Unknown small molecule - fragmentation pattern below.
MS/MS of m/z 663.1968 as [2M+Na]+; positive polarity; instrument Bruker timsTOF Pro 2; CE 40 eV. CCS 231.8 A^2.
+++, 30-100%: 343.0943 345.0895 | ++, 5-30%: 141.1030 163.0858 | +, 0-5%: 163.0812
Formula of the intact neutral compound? C15H17ClN4O2
In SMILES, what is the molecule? CN1CCC(N(C)Cc2nc(-c3cccc(Cl)c3)no2)C1=O
